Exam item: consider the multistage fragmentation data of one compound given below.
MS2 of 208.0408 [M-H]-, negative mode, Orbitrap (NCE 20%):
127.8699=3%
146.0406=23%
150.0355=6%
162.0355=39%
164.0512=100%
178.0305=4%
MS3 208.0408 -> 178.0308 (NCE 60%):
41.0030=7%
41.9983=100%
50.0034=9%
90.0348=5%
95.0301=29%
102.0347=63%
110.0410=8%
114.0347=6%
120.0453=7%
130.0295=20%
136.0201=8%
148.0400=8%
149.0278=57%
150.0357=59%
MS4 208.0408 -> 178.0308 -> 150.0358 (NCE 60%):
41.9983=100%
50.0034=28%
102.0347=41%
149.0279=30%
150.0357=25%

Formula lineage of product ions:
C10H7FNO3- -(CH2O)-> C9H5FNO2- -(CO)-> C8H5FNO-
- Which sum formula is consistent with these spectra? C10H8FNO3
- Structure, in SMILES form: OC(=O)C1CC(=O)Nc2cc(F)ccc21
